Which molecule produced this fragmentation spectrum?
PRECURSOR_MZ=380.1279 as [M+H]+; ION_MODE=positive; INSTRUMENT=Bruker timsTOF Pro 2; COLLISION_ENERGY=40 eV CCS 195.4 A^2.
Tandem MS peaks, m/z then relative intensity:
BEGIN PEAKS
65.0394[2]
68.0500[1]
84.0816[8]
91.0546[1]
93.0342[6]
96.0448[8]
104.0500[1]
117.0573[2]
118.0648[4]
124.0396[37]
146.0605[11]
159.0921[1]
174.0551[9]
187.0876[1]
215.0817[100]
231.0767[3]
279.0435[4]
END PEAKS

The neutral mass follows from [M+H]+ as 380.1279 - 1.0073 = 379.1206 Da.
Candidate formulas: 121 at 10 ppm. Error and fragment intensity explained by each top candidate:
C15H15F2N7O3 +0.5 ppm, 100%
C17H21N3O5S +1.1 ppm, 100%
C20H18ClN5O +1.7 ppm, 100%
C19H18N5O2P +2.1 ppm, 100%
C18H17N7OS -2.4 ppm, 100%
C15H15F2N7O3 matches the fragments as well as C17H21N3O5S; still, the formula is C17H21N3O5S (+1.1 ppm, RDBE 9).
Reading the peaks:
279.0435 C12H11N2O4S+, loss of C5H11NO
215.0817 C12H11N2O2+, loss of C5H11NO3S
124.0396 C6H6NO2+, loss of C11H16N2O3S
96.0448 C5H6NO+, loss of C12H16N2O4S
84.0816 C5H10N+, loss of C12H12N2O5S; tetrahydropyridinium (piperidine type)
Compound: Cc1nc(C)c(C(=O)Nc2ccc(S(=O)(=O)N3CCCC(O)C3)cc2)o1; Formula: C17H21N3O5S
